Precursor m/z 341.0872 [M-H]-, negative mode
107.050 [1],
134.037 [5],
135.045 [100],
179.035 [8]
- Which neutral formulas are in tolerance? C15H18O9 (-1.8 ppm), C11H17ClF6N2O (+3.3 ppm), C11H20ClFN4O3S (+4.7 ppm); 45 CHNOPSFCl formulas within 5 ppm
- Molecular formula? C15H18O9
- Peak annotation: 179.035 C9H7O4-, 135.045 C8H7O2-, 134.037 C8H6O2-
- Any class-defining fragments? 179.035 = caffeate
- Structure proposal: Oc1ccc(C=CC(=O)O)cc1OC1OC(CO)C(O)C(O)C1O
- Name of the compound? Caffeic acid 3-glucoside
- Instrument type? Orbitrap ID-X
- Collision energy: NCE 60%
